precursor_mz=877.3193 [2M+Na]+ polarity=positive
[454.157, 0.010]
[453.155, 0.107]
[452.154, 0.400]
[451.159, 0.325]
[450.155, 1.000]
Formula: C23H26ClN3O3
Fragments: 450.155 C23H26ClN3NaO3+
Instrument: Bruker timsTOF Pro 2
Collision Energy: stepped 20/40/60 eV
Ccs: 278.8
